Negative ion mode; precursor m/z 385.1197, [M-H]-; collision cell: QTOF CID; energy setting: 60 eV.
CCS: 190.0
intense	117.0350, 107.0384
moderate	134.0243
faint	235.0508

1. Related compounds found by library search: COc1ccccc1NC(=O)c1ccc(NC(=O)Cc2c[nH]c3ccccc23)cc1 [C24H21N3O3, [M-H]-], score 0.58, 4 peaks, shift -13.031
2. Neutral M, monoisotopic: 386.1267
3. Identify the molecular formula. C23H18N2O4
4. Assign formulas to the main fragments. 235.0508 C14H7N2O2-; 134.0243 C7H4NO2-; 117.0350 C8H5O-; 107.0384 C6H5NO-
5. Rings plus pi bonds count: 16
6. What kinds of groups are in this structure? amide, methoxy, benzene ring, furan
7. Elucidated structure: COc1ccccc1NC(=O)c1ccccc1NC(=O)c1cc2ccccc2o1
